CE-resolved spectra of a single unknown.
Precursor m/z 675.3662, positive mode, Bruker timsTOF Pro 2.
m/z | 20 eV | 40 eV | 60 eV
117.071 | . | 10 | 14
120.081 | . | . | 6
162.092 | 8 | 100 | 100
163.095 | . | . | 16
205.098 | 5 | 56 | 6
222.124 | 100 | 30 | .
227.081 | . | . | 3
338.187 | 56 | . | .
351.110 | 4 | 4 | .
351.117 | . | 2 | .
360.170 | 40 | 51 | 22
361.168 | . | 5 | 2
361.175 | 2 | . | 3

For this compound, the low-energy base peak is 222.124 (C11H16N3O2+) and the high-energy base peak is 162.092 (C10H12NO+).
1. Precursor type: [2M+H]+
2. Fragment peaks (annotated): 338.187 C20H24N3O2+; 222.124 C11H16N3O2+; 205.098 C11H13N2O2+; 162.092 C10H12NO+; 117.071 C9H9+
3. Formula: C20H23N3O2
4. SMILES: O=C(C)Nc1cccc(C(C)NC(=O)NC2CCc3ccccc32)c1
5. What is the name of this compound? N-[3-(1-{[(2,3-dihydro-1H-inden-1-yl)carbamoyl]amino}ethyl)phenyl]acetamide
